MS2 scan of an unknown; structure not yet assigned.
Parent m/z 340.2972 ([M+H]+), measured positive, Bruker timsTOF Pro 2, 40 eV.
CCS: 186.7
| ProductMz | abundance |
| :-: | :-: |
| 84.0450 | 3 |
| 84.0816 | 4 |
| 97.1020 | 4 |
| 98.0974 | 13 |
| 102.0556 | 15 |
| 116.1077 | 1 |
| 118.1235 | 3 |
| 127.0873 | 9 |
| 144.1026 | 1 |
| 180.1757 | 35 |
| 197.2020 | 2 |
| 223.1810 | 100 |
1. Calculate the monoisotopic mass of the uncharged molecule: 339.2886
2. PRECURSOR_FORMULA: C19H38N3O2+
3. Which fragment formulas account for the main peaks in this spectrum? 223.1810 C13H23N2O+; 180.1757 C12H22N+; 127.0873 C6H11N2O+; 102.0556 C4H8NO2+; 98.0974 C6H12N+; 97.1020 C7H13+; 84.0816 C5H10N+; 84.0450 C4H6NO+
4. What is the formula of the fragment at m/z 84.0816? C5H10N+
5. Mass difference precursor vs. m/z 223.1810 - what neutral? C6H15NO
6. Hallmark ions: 84.0816 = tetrahydropyridinium (piperidine type)
7. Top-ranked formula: C19H37N3O2
8. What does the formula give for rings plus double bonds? 3
9. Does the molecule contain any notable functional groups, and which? alcohol, tertiary amine, urea, piperidine
10. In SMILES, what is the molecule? CC(O)CN(C(=O)NC1CCN(CC2CCCCC2)CC1)C(C)C
